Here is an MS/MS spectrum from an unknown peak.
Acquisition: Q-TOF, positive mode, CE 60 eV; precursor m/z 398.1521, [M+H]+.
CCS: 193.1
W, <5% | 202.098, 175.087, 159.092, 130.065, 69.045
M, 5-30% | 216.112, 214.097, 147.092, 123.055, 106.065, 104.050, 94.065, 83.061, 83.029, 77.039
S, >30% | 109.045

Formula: C21H20FN3O4
Smiles: Cc1c(NC(=O)COC(=O)Cc2ccccc2F)c(=O)n(-c2ccccc2)n1C
